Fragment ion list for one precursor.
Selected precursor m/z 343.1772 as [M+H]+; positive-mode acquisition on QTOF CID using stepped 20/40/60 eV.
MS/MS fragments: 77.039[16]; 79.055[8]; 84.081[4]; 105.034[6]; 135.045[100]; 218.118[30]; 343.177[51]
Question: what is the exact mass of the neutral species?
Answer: 342.1692
Question: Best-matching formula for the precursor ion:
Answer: C18H23N4O3+
Question: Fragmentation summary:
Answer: 218.118 C13H16NO2+, 135.045 C8H7O2+, 77.039 C6H5+
Question: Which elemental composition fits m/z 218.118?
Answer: C13H16NO2+
Question: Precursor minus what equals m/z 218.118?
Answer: C5H7N3O
Question: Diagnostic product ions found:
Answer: 84.081 = tetrahydropyridinium (piperidine type); 77.039 = phenyl
Question: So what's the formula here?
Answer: C18H22N4O3
Question: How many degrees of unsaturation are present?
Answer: 10
Question: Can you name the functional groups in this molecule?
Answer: amide; tertiary amine; benzene ring; piperidine; pyrazole
Question: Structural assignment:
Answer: CNC(=O)c1ccn(C2CCCN(Cc3cccc4c3OCO4)C2)n1
